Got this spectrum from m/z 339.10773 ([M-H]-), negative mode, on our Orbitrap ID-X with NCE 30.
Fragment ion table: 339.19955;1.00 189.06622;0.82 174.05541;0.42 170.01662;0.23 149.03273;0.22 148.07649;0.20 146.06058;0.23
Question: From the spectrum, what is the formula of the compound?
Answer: C15H15F3N4O2
Question: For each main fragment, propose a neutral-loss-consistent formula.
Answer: 189.06622 C10H9N2O2-, 174.05541 C10H8NO2-, 170.01662 C6H2F2N3O-, 149.03273 C5H4F3N2-, 146.06058 C9H8NO-
Question: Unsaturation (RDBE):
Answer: 9
Question: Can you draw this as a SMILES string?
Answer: c1cccc2c1C(NC(=O)Nc1cnn(CC(F)(F)F)c1)C(O)C2
